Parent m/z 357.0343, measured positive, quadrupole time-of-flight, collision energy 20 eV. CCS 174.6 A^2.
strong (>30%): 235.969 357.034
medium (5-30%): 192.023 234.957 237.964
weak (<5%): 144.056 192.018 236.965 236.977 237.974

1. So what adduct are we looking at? [M+Na]+
2. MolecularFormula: C15H14N2O3S2
3. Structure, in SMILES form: COc1cccc(CS(=O)Cc2noc(-c3ccsc3)n2)c1
4. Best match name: 3-{[(3-methoxyphenyl)methanesulfinyl]methyl}-5-(thiophen-3-yl)-1,2,4-oxadiazole
